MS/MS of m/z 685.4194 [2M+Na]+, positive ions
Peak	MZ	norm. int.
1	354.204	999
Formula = C20H29NO3
Fragments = 354.204 C20H29NNaO3+
Instrument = Bruker timsTOF Pro 2
Collision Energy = 40 eV
Ccs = 255.5
